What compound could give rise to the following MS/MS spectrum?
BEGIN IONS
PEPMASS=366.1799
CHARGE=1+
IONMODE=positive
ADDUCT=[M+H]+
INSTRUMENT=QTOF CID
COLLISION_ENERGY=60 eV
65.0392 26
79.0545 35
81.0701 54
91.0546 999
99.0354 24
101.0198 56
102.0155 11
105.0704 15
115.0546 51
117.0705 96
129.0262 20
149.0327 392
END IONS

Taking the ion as [M+H]+, the neutral mass is 366.1799 - 1.0073 = 365.1726 Da.
Formula: C19H22F3N3O, +3.1 ppm, RDBE 9 (one of 55 candidates at 10 ppm).
Breaking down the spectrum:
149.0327 C5H4F3N2+, loss of C14H19NO
115.0546 C9H7+, loss of C10H16F3N3O
91.0546 C7H7+, loss of C12H16F3N3O; benzyl/tropylium
81.0701 C6H9+, loss of C13H14F3N3O
79.0545 C6H7+, loss of C13H16F3N3O
Rough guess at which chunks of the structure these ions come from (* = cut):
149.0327 *Cn1ccc(C(F)(F)F)n1
91.0546 *C(*)c1ccccc1
81.0701 *C1CCC(*)CC1
79.0545 *c1ccccc1
Confirmed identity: N-methyl-N-(4-phenylcyclohexyl)-2-[3-(trifluoromethyl)-1H-pyrazol-1-yl]acetamide, C19H22F3N3O, CN(C(=O)Cn1ccc(C(F)(F)F)n1)C1CCC(c2ccccc2)CC1
